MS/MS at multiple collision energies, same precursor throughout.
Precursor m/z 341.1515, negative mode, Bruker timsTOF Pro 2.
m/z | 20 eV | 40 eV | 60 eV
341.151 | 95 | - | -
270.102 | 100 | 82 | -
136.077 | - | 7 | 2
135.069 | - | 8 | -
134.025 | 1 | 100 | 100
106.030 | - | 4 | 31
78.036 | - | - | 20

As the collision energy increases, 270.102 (C15H14N2O3-) gives way to 134.025 (C7H4NO2-) as the dominant ion.
Q: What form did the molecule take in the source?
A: [M-H]-
Q: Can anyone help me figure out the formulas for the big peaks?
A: 270.102 C15H14N2O3-, 134.025 C7H4NO2-, 106.030 C6H4NO-, 78.036 C5H4N-
Q: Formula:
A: C19H22N2O4
Q: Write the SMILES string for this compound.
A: CCCc1cc(C(=O)Nc2ccc(OC3CCOC3)cc2)cc(=O)[nH]1
Q: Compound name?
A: 2-oxo-N-[4-(oxolan-3-yloxy)phenyl]-6-propyl-1,2-dihydropyridine-4-carboxamide
